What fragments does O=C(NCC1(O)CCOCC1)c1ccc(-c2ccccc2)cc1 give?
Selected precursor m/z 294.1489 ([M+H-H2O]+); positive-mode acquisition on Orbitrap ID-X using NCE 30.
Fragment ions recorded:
96.0804[61],97.0645[340],181.0648[999],198.0912[36],264.1386[35]
294.1499[57]
